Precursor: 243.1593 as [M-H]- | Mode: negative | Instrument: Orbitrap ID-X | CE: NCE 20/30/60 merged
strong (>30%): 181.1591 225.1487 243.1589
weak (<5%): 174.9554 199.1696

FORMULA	C13H24O4
FRAGMENTS	225.1487 C13H21O3-; 181.1591 C12H21O-
CLASS	Lipids and lipid-like molecules > Fatty Acyls > Fatty acids and conjugates
NP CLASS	Fatty acids / Fatty Acids and Conjugates
GROUPS	carboxylic acid, long alkyl chain
SMILES	O=C(O)CCCCCCCCCCCC(=O)O
NAME	Tridecanedioic acid
REPORTED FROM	Arabidopsis thaliana
